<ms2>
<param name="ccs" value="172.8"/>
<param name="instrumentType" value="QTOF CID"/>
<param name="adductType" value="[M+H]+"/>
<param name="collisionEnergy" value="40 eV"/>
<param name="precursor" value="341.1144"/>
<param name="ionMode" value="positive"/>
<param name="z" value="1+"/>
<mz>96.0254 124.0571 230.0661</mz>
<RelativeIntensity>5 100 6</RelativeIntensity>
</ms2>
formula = C14H12F4N6
precursor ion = C14H13F4N6+
smiles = Cc1cc(NCCc2ccc(F)cn2)n2nc(C(F)(F)F)nc2n1
